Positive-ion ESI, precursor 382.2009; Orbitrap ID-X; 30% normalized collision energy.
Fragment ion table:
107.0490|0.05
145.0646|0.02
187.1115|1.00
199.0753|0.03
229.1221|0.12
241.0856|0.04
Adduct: [M+NH4]+
Neutral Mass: 364.1675
Formula: C23H24O4
Fragments: 229.1221 C15H17O2+, 199.0753 C13H11O2+, 187.1115 C13H15O+, 107.0490 C7H7O+
Class: Benzenoids > Benzene and substituted derivatives > Diphenylmethanes
Smiles: CC(=O)Oc1ccc(C(=C2CCCCC2)c2ccc(OC(C)=O)cc2)cc1
Name: cyclofenil
